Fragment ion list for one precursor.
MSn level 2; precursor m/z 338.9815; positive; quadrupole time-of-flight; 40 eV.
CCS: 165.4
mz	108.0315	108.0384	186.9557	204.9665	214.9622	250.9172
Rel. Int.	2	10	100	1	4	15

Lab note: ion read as [M+H]+, so M = 338.9815 - 1.0073 = 337.9742 Da.
The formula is C10H12BrFN2O3S (+1.8 ppm, RDBE 5).
Fragment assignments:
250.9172 C7H5BrFO2S+, loss of C3H8N2O
186.9557 C7H5BrF+, loss of C3H8N2O3S
108.0384 C7H5F+, loss of C3H8BrN2O3S
Annotated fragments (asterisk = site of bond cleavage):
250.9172 *S(=O)(=O)c1cc(Br)c(F)cc1C
186.9557 *c1cc(Br)c(F)cc1C
108.0384 *c1cc(*)c(F)cc1C
Structure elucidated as Cc1cc(F)c(Br)cc1S(=O)(=O)NC(C)C(N)=O; its formula is C10H12BrFN2O3S.
Record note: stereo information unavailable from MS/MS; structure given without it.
